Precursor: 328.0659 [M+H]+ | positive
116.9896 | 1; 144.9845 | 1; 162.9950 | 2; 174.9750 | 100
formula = C14H12ClF2N3O2
smiles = O=C(c1cc(F)c(Cl)cc1F)N1CCCCC1c1ncon1
instrument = Orbitrap ID-X
collision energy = NCE 60%
